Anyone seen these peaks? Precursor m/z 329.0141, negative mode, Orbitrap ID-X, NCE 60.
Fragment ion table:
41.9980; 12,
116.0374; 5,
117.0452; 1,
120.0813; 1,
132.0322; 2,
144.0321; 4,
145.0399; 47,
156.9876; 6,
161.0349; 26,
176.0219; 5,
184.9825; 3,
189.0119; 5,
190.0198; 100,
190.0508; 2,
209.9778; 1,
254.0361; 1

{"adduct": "[M-H]-", "neutral_mass": "330.0230", "precursor_ion": "C16H10ClN2O2S-", "fragments": "156.9876 C7H6ClS-; 145.0399 C8H5N2O-; 144.0321 C8H4N2O-; 116.0374 C7H4N2-; 41.9980 CNO-", "diagnostic_ions": "41.9980 = cyanate", "formula": "C16H11ClN2O2S", "rdbe": "12", "groups": "ketone; thioether; benzene ring; pyrimidine; aryl chloride", "smiles": "c1(SCC(=O)c2ccc(Cl)cc2)nc(=O)c2ccccc2[nH]1"}
